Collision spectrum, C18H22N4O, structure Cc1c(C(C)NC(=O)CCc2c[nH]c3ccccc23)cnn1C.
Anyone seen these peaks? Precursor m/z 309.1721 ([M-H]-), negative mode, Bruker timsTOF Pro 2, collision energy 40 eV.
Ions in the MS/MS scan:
95.0620 999 C5H7N2-
180.1145 643 C9H14N3O-
84.0456 252 C4H6NO-
Collision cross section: 173.3
